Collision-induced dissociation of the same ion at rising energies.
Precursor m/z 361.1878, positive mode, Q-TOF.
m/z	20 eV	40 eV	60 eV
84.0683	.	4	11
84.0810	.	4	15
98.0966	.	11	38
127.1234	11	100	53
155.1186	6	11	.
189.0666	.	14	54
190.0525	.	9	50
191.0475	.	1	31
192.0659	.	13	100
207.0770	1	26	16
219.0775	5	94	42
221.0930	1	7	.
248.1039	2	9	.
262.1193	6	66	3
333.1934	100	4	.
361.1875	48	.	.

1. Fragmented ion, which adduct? [M+H]+
2. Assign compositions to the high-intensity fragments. 333.1934 C17H25N4O3+; 262.1193 C13H16N3O3+; 219.0775 C11H11N2O3+; 207.0770 C10H11N2O3+; 189.0666 C10H9N2O2+; 155.1186 C8H15N2O+; 127.1234 C7H15N2+; 98.0966 C6H12N+
3. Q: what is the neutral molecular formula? C18H24N4O4
4. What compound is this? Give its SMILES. COc1cc2nc(CN3CCNC(=O)C3C(C)C)[nH]c(=O)c2cc1OC
